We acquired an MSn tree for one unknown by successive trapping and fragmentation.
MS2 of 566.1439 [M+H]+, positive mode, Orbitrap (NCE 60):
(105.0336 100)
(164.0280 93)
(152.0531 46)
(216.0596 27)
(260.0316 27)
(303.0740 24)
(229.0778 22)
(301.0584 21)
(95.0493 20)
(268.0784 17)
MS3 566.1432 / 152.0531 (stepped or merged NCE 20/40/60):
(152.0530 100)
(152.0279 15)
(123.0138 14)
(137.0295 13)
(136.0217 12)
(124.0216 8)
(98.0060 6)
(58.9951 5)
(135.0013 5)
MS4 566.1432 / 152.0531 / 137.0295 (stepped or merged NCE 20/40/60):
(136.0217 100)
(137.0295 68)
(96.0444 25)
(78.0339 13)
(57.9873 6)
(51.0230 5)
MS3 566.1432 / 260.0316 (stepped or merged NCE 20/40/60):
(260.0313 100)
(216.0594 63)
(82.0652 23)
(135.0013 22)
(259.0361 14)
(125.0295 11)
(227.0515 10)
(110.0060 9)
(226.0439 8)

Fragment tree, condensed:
C29H24N7O2S2+, minus C21H14N6O2S gives C8H10NS+, minus CH3 gives C7H7NS+
FORMULA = C29H23N7O2S2
SMILES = O=C(c1ccccc1)c1ccc2nc(NC(=O)c3csc(C4CCN(c5ncnc6ccsc56)CC4)n3)[nH]c2c1
